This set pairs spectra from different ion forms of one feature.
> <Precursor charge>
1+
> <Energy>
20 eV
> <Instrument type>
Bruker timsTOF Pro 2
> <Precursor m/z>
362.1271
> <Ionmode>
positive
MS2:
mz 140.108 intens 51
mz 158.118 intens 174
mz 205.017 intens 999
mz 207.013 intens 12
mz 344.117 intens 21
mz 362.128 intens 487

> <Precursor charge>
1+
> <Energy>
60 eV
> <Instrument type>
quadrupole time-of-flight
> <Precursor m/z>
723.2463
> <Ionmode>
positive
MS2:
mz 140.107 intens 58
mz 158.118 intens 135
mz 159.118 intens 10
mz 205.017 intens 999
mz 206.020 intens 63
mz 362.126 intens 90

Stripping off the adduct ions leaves 361.1198 from 362.1271 as [M+H]+; 361.1195 from 723.2463 as [2M+H]+.
Q: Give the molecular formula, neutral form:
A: C18H20ClN3O3
Q: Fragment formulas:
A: from the [M+H]+ precursor, 205.017 C10H6ClN2O+; 158.118 C8H16NO2+; 140.108 C8H14NO+
Q: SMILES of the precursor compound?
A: O=C(O)CCC1CCCN(C(=O)c2c[nH]nc2-c2cccc(Cl)c2)C1
Q: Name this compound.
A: 3-{1-[3-(3-chlorophenyl)-1H-pyrazole-4-carbonyl]piperidin-3-yl}propanoic acid
